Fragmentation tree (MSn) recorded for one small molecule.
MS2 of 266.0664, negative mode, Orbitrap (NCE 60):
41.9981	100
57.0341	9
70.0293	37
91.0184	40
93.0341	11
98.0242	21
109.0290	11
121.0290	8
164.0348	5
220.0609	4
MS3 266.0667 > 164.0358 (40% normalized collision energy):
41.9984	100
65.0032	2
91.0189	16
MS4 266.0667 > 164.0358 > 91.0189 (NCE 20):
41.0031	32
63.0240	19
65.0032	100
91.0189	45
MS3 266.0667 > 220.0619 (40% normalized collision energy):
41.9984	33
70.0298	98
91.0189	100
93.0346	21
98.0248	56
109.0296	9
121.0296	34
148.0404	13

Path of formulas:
C12H12NO6- -(C4H6O3)-> C8H6NO3- -(C2H3NO2)-> C6H3O-
C12H12NO6- -(CH2O2)-> C11H10NO4-
Adduct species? [M-H]-. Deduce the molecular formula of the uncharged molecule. C12H13NO6. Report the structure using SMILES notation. CC(O)(CNC(=O)c1ccc2c(c1)OCO2)C(=O)O.
